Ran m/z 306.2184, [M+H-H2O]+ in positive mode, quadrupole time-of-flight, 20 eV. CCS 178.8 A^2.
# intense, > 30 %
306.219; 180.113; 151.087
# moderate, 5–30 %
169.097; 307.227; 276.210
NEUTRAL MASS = 323.2209
CANDIDATE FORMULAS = C17H29N3O3 (+2.5 ppm), C12H30ClN7O (+5.1 ppm), C15H26FN7 (-5.2 ppm), C11H30N7O2P (+5.7 ppm), C17H32ClF2N (+7.9 ppm); 15 CHNOPSFCl formulas within 10 ppm
FORMULA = C17H29N3O3
PRECURSOR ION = C17H28N3O2+
GROUPS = amide; alcohol; pyrazole
SMILES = c1(C)cc(C(=O)NCC(C)(C)C2(O)CCOCC2)nn1C(C)C
